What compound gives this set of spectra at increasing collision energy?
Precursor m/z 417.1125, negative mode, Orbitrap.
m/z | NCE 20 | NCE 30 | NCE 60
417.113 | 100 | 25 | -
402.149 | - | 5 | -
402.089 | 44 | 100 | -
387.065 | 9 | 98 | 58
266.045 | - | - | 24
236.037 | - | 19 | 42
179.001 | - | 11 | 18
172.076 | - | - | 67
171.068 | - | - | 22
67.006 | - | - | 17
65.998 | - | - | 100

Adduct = [M-H]-
Formula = C20H22N2O6S
Smiles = COc1cc(NS(=O)(=O)c2ccc(-c3c(C)noc3C)cc2)cc(OC)c1OC
Name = 4-(3,5-DIMETHYL-1,2-OXAZOL-4-YL)-N-(3,4,5-TRIMETHOXYPHENYL)BENZENE-1-SULFONAMIDE
